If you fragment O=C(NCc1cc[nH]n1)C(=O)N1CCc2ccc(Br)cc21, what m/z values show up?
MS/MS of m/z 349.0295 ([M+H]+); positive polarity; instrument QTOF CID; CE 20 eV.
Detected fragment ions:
1) 81.0455,"50"
2) 124.0512,"13"
3) 152.0446,"7"
4) 152.0484,"6"
5) 152.0715,"6"
6) 197.9925,"100"
7) 199.1092,"5"
8) 224.0795,"5"
9) 225.0904,"7"
10) 276.0105,"7"
11) 278.0273,"2"
12) 349.0275,"26"
CCS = 177.3
